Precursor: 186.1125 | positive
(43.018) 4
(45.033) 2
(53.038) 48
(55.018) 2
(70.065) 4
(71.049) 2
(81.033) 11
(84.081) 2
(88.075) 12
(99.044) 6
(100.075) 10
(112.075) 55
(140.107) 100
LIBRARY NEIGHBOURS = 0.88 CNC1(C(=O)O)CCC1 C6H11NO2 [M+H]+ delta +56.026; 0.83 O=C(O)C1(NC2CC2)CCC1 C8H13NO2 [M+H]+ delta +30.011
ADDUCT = [M+H]+
FORMULA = C9H15NO3
PRECURSOR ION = C9H16NO3+
SMILES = O=C(O)C1(N2CCOCC2)CCC1
INSTRUMENT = Orbitrap ID-X
COLLISION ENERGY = 45% (normalized)
